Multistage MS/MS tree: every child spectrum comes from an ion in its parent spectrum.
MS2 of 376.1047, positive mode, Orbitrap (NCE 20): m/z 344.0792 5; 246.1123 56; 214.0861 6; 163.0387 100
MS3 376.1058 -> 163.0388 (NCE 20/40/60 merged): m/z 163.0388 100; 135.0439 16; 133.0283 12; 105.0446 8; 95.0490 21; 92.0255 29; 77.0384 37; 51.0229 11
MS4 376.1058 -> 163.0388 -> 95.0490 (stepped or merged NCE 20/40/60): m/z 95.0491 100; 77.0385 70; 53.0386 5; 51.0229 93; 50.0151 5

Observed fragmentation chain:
C18H19ClN3O4+ -(C9H12ClN3O)-> C9H7O3+ -(C3O2)-> C6H7O+
Ionized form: [M+H]+
So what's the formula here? C18H18ClN3O4
Report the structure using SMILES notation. COC(=O)c1ccccc1C(=O)N1CCCC(Oc2ncc(Cl)cn2)C1
